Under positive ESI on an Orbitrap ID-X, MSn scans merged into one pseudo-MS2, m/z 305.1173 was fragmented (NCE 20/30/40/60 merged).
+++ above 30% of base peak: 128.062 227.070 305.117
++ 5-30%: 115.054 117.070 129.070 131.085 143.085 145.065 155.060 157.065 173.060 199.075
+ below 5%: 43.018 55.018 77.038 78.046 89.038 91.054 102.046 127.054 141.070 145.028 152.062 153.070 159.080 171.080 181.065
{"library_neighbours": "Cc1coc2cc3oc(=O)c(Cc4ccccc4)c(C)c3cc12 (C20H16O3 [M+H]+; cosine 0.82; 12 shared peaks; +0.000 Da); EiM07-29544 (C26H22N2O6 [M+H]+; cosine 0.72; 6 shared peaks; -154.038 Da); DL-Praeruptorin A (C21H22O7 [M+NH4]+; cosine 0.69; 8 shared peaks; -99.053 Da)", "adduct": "[M+H]+", "formula": "C20H16O3", "groups": "benzene ring", "smiles": "O=c1oc2c(c(O)c1Cc1ccccc1)-c1ccccc1CC2", "name": "2-benzyl-1-hydroxy-5,6-dihydro-3H-benzo[f]chromen-3-one"}
